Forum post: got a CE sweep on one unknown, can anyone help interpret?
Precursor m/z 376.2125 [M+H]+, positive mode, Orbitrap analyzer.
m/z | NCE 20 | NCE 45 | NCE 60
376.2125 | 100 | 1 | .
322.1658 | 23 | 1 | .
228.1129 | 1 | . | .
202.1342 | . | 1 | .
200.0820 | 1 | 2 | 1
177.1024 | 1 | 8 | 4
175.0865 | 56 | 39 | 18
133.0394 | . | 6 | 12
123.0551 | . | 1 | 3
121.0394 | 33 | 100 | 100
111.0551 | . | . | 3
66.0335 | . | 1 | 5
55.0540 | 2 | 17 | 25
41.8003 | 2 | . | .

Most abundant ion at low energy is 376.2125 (C22H26N5O+); at high energy it is 121.0394 (C6H5N2O+).
FRAGMENTS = 322.1658 C18H20N5O+; 175.0865 C10H11N2O+; 133.0394 C7H5N2O+; 121.0394 C6H5N2O+; 55.0540 C4H7+
FORMULA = C22H25N5O
SMILES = O=C(c1ccc(NCC2CC2)nc1)N1CCC(c2c[nH]c3ncccc23)CC1
